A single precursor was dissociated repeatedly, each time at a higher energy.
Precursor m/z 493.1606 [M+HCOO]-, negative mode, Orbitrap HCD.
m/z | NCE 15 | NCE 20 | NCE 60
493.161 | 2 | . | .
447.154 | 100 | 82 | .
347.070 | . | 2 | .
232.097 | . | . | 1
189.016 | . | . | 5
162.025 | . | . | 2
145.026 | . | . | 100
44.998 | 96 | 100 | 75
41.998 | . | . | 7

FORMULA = C23H23F3N2O4
SMILES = CC1(C(=O)NCc2ccc3c(c2)OCO3)CCN(C(=O)c2ccccc2C(F)(F)F)CC1
NAME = N-[(2H-1,3-BENZODIOXOL-5-YL)METHYL]-4-METHYL-1-[2-(TRIFLUOROMETHYL)BENZOYL]PIPERIDINE-4-CARBOXAMIDE
